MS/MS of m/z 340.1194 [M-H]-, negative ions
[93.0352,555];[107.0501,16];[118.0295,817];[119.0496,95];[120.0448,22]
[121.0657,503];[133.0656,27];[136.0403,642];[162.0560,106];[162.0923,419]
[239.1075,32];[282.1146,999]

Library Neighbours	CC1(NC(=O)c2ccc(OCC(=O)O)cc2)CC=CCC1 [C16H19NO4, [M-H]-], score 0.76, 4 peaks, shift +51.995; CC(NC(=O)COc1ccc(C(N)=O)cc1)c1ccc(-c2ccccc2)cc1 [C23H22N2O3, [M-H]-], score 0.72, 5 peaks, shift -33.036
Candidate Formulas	C19H19NO5 (+1.0 ppm), C7H19F4N7O2S (+2.8 ppm), C19H20ClN3O (-8.2 ppm); 61 CHNOPSFCl formulas within 10 ppm
Formula	C19H19NO5
Fragments	282.1146 C17H16NO3-, 136.0403 C7H6NO2-, 121.0657 C8H9O-, 118.0295 C7H4NO-, 93.0352 C6H5O-
Smiles	Cc1cccc2c1CC(NC(=O)c1ccc(OCC(=O)O)cc1)CO2
Instrument	Bruker timsTOF Pro 2
Collision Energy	40 eV
Ccs	198.7
